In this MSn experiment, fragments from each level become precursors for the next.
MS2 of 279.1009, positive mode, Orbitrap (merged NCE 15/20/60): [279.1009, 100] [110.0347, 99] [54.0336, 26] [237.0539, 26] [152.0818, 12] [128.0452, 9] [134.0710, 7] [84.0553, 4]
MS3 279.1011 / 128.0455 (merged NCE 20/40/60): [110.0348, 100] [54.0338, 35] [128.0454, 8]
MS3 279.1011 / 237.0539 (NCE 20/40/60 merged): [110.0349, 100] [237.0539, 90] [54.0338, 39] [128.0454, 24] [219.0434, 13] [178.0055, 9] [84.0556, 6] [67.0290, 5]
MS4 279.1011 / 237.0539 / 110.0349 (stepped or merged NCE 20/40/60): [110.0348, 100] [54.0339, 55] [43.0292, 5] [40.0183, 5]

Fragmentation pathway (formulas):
C13H16ClN4O+, minus C3H6 gives C10H10ClN4O+, minus C6H6ClN gives C4H4N3O+
{"adduct": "[M+H]+", "formula": "C13H15ClN4O", "smiles": "c1nn(C(C)C)c(N)c1C(=O)Nc1ccc(Cl)cc1"}
